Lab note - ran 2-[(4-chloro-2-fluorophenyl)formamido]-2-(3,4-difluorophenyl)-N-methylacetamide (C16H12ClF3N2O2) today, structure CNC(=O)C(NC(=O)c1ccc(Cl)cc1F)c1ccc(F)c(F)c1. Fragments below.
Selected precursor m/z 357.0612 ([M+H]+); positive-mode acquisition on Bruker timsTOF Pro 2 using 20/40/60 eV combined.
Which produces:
high, 30-100%: 156.9855 [C7H3ClFO+],298.0248 [C14H8ClF3NO+]. mid, 5-30%: 128.9905. low, 0-5%: 108.9845 [C6H2Cl+],156.0623 [C8H8F2N+],326.0198 [C15H8ClF3NO2+].
